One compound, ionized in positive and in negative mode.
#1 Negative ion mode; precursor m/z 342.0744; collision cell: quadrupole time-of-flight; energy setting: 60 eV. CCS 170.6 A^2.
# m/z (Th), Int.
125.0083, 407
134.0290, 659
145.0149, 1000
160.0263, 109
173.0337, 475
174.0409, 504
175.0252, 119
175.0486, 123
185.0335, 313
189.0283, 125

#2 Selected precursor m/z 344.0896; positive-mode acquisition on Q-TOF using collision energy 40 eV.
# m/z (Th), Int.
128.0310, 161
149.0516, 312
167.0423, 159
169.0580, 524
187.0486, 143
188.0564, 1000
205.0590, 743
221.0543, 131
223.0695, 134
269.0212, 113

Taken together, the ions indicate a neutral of 343.0817 from 342.0744 as [M-H]-, 343.0823 from 344.0896 as [M+H]+.
{"formula": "C11H16F3N3O4S", "fragments": "from the [M+H]+ precursor, 269.0212 C8H8F3N2O3S+, 205.0590 C8H8F3N2O+, 187.0486 C8H6F3N2+, 128.0310 C6H4F2N+", "smiles": "CN(CCO)S(=O)(=O)c1cnc(NCCO)c(C(F)(F)F)c1"}
